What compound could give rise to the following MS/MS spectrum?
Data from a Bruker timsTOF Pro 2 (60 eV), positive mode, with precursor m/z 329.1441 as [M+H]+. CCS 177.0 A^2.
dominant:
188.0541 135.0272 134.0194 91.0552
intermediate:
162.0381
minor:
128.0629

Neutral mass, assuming [M+H]+: 329.1441 - 1.0073 = 328.1368 Da.
Taking C17H20N4OS from the 48 candidates at 10 ppm (+3.2 ppm error, RDBE 10).
Interpreting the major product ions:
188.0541 C11H10NS+, loss of C6H11N3O
162.0381 C9H8NS+, loss of C8H13N3O
Possible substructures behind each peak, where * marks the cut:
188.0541 *C(C)c1nc(-c2ccccc2)cs1
162.0381 *c1nc(-c2ccccc2)cs1
What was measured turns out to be CC(C)c1nc(CNC(C)c2nc(-c3ccccc3)cs2)no1, i.e. C17H20N4OS.
